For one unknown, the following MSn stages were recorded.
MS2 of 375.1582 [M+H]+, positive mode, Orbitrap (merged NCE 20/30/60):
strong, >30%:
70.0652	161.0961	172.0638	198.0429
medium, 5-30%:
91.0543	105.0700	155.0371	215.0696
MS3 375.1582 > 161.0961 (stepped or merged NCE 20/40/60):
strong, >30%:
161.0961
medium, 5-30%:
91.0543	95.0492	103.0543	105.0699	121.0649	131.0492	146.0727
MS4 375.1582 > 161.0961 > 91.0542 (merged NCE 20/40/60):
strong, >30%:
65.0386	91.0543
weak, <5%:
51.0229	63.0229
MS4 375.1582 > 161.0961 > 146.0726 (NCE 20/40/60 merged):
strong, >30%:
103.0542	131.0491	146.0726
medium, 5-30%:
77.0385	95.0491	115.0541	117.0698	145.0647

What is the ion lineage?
C19H24ClN4O2+ -(C8H11ClN4O)-> C11H13O+ -(C4H6O)-> C7H7+
C19H24ClN4O2+ -(C8H11ClN4O)-> C11H13O+ -(CH3)-> C10H10O+
Q: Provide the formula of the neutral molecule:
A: C19H23ClN4O2
Q: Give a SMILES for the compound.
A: COc1ccccc1C1(CNC(=O)N2CCC(n3cc(Cl)cn3)C2)CC1
